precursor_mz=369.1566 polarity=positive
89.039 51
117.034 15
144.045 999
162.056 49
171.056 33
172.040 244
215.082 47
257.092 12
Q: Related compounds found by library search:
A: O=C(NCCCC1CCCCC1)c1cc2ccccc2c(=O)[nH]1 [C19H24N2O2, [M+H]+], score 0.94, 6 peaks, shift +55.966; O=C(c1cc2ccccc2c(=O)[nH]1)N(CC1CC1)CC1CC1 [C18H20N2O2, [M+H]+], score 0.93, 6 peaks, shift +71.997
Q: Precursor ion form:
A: [M+H]+
Q: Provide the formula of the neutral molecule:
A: C19H20N4O4
Q: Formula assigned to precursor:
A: C19H21N4O4+
Q: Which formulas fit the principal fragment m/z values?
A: 215.082 C12H11N2O2+, 172.040 C10H6NO2+, 171.056 C10H7N2O+, 162.056 C9H8NO2+, 144.045 C9H6NO+
Q: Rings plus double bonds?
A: 12
Q: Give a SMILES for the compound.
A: CC(C)c1nnc(C2CN(C(=O)c3cc4ccccc4c(=O)[nH]3)CCO2)o1
Q: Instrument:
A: Bruker timsTOF Pro 2
Q: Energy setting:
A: 40 eV
Q: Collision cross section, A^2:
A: 185.0
